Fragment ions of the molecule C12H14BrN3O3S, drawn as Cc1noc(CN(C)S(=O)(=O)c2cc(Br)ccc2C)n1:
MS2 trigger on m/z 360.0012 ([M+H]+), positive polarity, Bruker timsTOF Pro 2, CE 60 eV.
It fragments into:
```
Masse 168.966 Int. 100 C7H6Br+
Masse 90.046 Int. 78 C7H6+
Masse 89.038 Int. 42 C7H5+
```
